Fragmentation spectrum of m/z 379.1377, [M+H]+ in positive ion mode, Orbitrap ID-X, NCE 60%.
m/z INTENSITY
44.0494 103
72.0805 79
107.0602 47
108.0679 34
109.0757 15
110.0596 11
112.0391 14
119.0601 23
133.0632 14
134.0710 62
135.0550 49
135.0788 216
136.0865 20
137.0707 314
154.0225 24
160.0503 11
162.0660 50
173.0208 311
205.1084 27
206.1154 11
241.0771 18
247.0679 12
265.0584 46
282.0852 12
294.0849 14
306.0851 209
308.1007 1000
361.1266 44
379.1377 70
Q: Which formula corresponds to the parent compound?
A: C18H17F3N4O2
Q: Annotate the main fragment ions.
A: 308.1007 C15H13F3N3O+; 306.0851 C15H11F3N3O+; 173.0208 C8H4F3O+; 162.0660 C8H8N3O+; 135.0788 C7H9N3+; 134.0710 C7H8N3+; 72.0805 C4H10N+; 44.0494 C2H6N+
Q: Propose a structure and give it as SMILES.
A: CCN1CCN(c2ccc(NC(=O)c3ccc(C(F)(F)F)cc3)cn2)C1=O
